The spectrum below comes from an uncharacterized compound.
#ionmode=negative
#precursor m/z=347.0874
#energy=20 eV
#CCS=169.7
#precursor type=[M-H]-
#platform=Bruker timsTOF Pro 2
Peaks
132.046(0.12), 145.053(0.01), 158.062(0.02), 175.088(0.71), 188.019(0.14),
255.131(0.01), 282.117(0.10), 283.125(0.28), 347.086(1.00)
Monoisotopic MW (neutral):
348.0944
Q: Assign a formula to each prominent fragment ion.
188.019 C7H7FNO2S-; 175.088 C10H11N2O-; 132.046 C8H6NO-
Which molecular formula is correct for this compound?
C17H17FN2O3S
Structural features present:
lactam, sulfonamide, benzene ring, aryl fluoride
What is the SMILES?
O=C1Cc2ccccc2N1CCNS(=O)(=O)Cc1ccc(F)cc1
